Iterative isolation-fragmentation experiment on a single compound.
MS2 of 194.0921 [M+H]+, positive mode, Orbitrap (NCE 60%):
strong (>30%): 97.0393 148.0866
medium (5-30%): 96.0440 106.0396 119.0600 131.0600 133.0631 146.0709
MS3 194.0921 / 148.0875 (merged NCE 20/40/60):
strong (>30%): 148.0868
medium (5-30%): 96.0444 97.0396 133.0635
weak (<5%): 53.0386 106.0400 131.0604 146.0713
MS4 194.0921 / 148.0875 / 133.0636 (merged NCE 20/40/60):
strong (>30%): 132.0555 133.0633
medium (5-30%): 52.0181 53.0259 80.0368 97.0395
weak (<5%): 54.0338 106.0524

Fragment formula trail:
C9H12N3O2+, minus CH2O2 gives C8H10N3+, minus CH3 gives C7H7N3+
{"formula": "C9H11N3O2", "smiles": "O=C(O)C1CCCN1c1ncccn1"}
